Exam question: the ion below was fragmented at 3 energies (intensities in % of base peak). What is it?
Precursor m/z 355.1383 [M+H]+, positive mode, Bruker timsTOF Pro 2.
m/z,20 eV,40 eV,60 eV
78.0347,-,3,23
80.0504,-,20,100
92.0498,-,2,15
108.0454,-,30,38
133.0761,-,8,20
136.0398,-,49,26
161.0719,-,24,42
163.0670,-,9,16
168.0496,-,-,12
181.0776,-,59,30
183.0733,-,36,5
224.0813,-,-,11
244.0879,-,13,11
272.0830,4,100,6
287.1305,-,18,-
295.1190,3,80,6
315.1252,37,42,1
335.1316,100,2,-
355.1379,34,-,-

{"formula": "C16H17F3N4O2", "smiles": "Cn1ccc(C(=O)N2CCCC(c3ncc(C(F)(F)F)[nH]3)C2)cc1=O"}
